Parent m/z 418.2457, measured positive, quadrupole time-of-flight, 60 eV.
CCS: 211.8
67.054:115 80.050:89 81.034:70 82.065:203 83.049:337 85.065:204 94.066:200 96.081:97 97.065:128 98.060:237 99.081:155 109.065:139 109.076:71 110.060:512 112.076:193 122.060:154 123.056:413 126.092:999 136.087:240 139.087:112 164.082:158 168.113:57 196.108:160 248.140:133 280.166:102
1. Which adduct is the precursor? [M+H]+
2. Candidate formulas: C21H31N5O4 (+2.0 ppm), C16H37FN3O6P (-4.7 ppm), C21H32ClN7 (-5.6 ppm); 65 CHNOPSFCl formulas within 10 ppm
3. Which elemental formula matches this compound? C21H31N5O4
4. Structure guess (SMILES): COC1(c2nc(C3CCOCC3)no2)CCN(Cc2nc(C3CCCC3)no2)CC1
